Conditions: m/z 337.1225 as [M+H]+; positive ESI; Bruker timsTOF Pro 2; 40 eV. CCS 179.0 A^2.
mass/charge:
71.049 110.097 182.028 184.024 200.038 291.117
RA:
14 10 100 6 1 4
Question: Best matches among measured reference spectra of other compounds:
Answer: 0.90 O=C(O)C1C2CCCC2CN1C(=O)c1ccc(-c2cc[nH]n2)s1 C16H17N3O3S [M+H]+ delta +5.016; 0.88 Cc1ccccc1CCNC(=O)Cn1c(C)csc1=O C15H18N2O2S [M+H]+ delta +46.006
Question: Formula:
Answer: C16H20N2O4S
Question: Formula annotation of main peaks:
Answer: 291.117 C15H19N2O2S+, 182.028 C8H8NO2S+, 110.097 C7H12N+, 71.049 C4H7O+
Question: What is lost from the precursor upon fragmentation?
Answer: CH2O2 (formic acid (or H2O + CO)) to 291.117
Question: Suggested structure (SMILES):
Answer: O=C(O)C1C2CCCC2CN1C(=O)c1csc(C2CCCO2)n1
